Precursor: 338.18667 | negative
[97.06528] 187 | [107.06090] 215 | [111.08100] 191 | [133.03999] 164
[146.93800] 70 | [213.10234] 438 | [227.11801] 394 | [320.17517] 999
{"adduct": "[M-H]-", "neutral_mass": "339.1947", "candidate_formulas": "C10H23F2N9O2 (-1.0 ppm), C20H25N3O2 (-2.2 ppm), C13H25N9S (-4.2 ppm); 14 CHNOPSFCl formulas within 5 ppm", "formula": "C20H25N3O2", "fragments": "320.17517 C20H22N3O-; 227.11801 C14H15N2O-; 107.06090 C6H7N2-", "instrument": "Orbitrap ID-X", "collision_energy": "30% (normalized)"}
